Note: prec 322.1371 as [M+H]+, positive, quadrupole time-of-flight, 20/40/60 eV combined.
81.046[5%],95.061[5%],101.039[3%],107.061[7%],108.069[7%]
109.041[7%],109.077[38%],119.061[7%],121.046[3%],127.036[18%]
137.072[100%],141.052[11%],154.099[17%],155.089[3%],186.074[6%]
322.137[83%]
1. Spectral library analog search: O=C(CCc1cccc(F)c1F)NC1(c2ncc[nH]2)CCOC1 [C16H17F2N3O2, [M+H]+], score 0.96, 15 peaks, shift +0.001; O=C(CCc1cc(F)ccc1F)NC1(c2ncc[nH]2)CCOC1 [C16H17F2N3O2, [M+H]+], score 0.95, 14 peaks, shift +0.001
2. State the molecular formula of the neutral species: C16H17F2N3O2
3. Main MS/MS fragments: 186.074 C9H10F2NO+, 141.052 C8H7F2+, 127.036 C7H5F2+
4. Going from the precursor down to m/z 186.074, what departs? C7H8N2O
5. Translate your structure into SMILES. O=C(CCc1ccc(F)cc1F)NC1(c2ncc[nH]2)CCOC1
